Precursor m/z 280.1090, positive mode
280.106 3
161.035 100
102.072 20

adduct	[M+H]+
formula	C13H14FN3O3
fragments	161.035 C8H5N2O2+; 102.072 C5H9FN+
groups	amide; alcohol; benzene ring; pyrrolidine; imidazole
smiles	O=C(c1ccc2[nH]c(=O)[nH]c2c1)N1CC(F)CC1CO
instrument	Bruker timsTOF Pro 2
collision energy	20 eV
ccs	235.2
